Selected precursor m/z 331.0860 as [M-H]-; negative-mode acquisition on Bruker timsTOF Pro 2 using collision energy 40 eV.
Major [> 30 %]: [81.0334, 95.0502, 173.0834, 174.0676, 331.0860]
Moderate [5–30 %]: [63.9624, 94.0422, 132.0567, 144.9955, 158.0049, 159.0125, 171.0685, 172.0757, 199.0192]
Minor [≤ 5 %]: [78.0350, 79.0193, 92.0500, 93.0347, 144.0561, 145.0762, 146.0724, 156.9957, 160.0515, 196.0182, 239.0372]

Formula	C15H16N4O3S
Smiles	Cc1cc(S(=O)(=O)Nc2ccnn2Cc2cccnc2)c(C)o1
